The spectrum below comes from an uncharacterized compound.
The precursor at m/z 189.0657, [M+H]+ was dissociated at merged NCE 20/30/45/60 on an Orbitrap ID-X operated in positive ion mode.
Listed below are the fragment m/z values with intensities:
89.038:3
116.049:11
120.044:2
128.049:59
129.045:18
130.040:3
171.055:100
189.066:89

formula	C10H8N2O2
smiles	n1cc(C(=O)O)c(N)c2ccccc12
